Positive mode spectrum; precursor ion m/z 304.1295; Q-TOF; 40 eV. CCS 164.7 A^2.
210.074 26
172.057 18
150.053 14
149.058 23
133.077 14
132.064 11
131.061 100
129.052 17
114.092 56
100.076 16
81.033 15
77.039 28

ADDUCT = [M+H]+
CANDIDATE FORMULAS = C15H17N3O4 (+1.0 ppm), C8H14F5N7 (-2.8 ppm), C12H21ClF3NO2 (+3.1 ppm), C11H13N9O2 (+9.9 ppm); 37 CHNOPSFCl formulas within 10 ppm
FORMULA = C15H17N3O4
SMILES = CC1CN(C(=O)Cn2c(-c3ccccc3)noc2=O)CCO1
